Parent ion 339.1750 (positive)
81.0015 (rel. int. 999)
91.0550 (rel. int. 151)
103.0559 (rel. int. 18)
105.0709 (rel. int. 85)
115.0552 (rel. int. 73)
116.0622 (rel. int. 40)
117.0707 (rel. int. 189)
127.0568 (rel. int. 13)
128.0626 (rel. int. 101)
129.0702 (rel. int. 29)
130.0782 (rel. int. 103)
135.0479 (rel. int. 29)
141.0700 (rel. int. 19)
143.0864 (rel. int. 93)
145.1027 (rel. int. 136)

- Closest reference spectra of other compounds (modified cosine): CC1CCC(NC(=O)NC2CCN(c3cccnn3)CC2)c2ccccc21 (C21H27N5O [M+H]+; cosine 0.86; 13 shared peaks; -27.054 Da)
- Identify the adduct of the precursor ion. [M+H]+
- What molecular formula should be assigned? C17H26N2O3S
- Write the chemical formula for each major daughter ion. 145.1027 C11H13+, 143.0864 C11H11+, 130.0782 C10H10+, 128.0626 C10H8+, 117.0707 C9H9+, 105.0709 C8H9+, 91.0550 C7H7+, 81.0015 CH5O2S+
- Anyone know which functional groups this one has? sulfone, urea, benzene ring
- Structure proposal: CS(=O)(=O)CCC(C)NC(=O)NCC1(C)Cc2ccccc2C1
- MS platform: Bruker timsTOF Pro 2
- Energy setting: 60 eV
- Collision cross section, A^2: 176.6
